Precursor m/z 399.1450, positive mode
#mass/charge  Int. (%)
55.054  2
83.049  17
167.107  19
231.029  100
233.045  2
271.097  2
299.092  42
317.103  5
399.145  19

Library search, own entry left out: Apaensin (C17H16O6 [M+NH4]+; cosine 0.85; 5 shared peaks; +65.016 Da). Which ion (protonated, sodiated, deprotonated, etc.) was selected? [M+H-H2O]+. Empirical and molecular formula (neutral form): C22H24O8. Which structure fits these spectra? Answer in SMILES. CC=C(C)C(=O)OC(COc1c2occc2c(OC)c2ccc(=O)oc12)C(C)(C)O. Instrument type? Orbitrap ID-X. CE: NCE 15%.
